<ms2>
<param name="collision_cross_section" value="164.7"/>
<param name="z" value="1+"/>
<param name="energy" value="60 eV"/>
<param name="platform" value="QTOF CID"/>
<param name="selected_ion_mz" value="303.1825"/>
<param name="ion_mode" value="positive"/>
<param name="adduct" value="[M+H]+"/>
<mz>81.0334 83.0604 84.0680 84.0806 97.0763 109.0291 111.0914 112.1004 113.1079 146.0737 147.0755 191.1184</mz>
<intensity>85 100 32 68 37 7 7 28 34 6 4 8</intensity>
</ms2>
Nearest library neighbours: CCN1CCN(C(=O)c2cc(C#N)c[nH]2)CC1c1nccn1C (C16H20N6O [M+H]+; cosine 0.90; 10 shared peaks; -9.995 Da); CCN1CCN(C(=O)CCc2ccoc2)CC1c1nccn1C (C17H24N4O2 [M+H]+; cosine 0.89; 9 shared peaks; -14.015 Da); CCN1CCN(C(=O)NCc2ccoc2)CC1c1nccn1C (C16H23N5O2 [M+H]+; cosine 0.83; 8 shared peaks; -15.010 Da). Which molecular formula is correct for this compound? C16H22N4O2. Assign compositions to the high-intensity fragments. 191.1184 C11H15N2O+; 113.1079 C6H13N2+; 112.1004 C6H12N2+; 97.0763 C5H9N2+; 84.0806 C5H10N+; 84.0680 C4H8N2+; 83.0604 C4H7N2+; 81.0334 C5H5O+. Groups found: amide; tertiary amine; piperazine; furan; imidazole. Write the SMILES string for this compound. CCN1CCN(C(=O)Cc2ccoc2)CC1c1nccn1C.
